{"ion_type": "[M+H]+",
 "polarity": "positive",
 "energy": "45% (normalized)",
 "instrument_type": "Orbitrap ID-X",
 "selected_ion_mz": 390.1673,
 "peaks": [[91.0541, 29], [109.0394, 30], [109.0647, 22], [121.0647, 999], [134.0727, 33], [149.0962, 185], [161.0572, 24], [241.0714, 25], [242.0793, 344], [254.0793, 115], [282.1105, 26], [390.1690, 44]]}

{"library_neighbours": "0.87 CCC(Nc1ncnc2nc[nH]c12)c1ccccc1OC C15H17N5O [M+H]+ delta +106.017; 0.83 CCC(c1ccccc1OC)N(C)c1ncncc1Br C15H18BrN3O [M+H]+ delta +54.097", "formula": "C20H19N7O2", "class": "Organoheterocyclic compounds > Triazolopyrimidines", "smiles": "COc1ccc(CCCn2ncc3c2nc(N)n2nc(-c4ccco4)nc32)cc1"}
